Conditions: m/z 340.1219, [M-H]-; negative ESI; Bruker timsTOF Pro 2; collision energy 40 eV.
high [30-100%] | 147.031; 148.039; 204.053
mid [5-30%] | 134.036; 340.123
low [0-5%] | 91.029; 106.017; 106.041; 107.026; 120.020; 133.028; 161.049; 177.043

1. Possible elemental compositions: C17H16FN5O2 (+1.1 ppm), C13H21F2NO7 (+1.7 ppm), C14H20ClF4N3 (+2.9 ppm); 53 CHNOPSFCl formulas within 10 ppm
2. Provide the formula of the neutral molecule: C17H16FN5O2
3. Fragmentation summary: 204.053 C8H6N5O2-, 147.031 C6H3N4O-, 134.036 C6H4N3O-, 120.020 C5H2N3O-
4. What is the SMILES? Cn1nc(C(=O)N2CC(C)(c3ccccc3F)C2)c2nc[nH]c(=O)c21
